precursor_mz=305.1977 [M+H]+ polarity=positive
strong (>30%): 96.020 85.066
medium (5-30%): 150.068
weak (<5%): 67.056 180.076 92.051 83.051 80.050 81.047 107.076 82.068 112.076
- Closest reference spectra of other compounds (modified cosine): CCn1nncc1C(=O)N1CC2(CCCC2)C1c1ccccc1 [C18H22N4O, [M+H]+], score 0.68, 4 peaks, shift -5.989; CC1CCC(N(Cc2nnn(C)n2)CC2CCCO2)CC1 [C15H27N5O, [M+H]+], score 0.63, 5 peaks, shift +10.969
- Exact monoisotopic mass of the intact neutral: 304.1899
- Formulas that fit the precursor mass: C9H24N10S (-0.6 ppm), C16H24N4O2 (+1.6 ppm), C11H25ClN8 (+4.4 ppm), C13H28N4O2S (-9.4 ppm); 12 CHNOPSFCl formulas within 10 ppm
- What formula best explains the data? C16H24N4O2
- Which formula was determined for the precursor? C16H25N4O2+
- Which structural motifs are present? amide
- Annotation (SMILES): CC1(C)CN(C(=O)c2cn(C3CCOCC3)nn2)C1C1CC1
- MS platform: Bruker timsTOF Pro 2
- Which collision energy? 60 eV
- CCS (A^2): 178.0
